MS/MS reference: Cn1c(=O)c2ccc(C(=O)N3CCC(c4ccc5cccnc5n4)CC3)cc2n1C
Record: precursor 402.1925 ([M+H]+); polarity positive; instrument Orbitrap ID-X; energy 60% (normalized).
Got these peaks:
146.0475 5 C8H6N2O+
157.0760 3 C10H9N2+
160.0632 2 C9H8N2O+
161.0709 100 C9H9N2O+
165.0660 3
169.0762 4 C11H9N2+
174.0424 2 C9H6N2O2+
189.0659 35 C10H9N2O2+
193.0608 7
